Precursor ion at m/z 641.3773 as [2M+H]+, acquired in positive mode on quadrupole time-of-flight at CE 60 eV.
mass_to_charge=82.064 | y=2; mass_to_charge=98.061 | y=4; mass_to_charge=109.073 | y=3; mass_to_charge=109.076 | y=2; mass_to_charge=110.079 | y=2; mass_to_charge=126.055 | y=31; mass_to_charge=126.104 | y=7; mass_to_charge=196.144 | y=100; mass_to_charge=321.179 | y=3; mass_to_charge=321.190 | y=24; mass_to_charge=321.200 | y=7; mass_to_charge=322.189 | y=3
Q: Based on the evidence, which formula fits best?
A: C16H24N4O3
Q: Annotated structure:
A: CC(C)c1nc(C2CCN(C(=O)C3CCNC(=O)C3)CC2)no1
